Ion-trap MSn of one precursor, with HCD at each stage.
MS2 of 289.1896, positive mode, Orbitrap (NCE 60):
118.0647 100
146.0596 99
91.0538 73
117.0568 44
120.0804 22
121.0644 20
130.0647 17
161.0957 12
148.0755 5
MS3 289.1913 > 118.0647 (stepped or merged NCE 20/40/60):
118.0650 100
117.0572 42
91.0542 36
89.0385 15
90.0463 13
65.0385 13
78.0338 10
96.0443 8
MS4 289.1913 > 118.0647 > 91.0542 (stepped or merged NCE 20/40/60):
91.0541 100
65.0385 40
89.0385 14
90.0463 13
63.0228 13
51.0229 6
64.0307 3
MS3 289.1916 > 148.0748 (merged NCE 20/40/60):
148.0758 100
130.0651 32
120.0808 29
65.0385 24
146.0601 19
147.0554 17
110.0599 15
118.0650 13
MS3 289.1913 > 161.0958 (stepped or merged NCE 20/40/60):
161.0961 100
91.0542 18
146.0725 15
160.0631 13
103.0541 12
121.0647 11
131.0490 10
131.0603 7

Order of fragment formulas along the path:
C17H25N2O2+ -(C9H17NO2)-> C8H8N+ -(CHN)-> C7H7+
C17H25N2O2+ -(C8H15NO)-> C9H10NO+
Q: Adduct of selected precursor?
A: [M+H]+
Q: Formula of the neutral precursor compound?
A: C17H24N2O2
Q: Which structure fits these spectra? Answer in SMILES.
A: CCCC1(CO)CCN(C(=O)c2cccnc2C2CC2)C1
